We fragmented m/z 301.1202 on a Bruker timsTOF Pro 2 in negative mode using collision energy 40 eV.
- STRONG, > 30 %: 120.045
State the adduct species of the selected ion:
[M-H]-
What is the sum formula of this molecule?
C16H18N2O4
Write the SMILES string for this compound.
C(=O)(NCc1c(CC)noc1CC)c1cccc(C(=O)O)c1
Proposed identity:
3-{[(3,5-diethyl-1,2-oxazol-4-yl)methyl]carbamoyl}benzoic acid
